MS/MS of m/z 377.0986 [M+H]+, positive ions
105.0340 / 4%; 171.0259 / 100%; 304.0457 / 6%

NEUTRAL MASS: 376.0904
FORMULA: C15H18F2N2O5S
FRAGMENTS: 304.0457 C12H12F2NO4S+, 105.0340 C7H5O+
NAME: 2-{4-[(2,2-difluoro-1,3-dioxaindan-4-yl)methyl]-1,1-dioxo-1lambda6-thiomorpholin-3-yl}-N-methylacetamide
SMILES: O=S1(=O)CCN(Cc2cccc3c2OC(F)(F)O3)C(CC(=O)NC)C1
INSTRUMENT: Bruker timsTOF Pro 2
COLLISION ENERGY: 40 eV
CCS: 179.3
